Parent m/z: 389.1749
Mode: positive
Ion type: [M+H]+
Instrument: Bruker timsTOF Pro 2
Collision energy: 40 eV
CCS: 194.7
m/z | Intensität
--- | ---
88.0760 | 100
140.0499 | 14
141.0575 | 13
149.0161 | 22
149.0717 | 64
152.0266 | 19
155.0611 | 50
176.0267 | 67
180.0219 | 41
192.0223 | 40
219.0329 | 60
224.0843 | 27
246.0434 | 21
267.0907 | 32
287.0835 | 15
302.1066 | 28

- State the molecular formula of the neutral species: C20H25ClN4O2
- Canonical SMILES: CC(C)(C)c1nc(C#N)c(NCC(c2ccccc2Cl)N2CCOCC2)o1
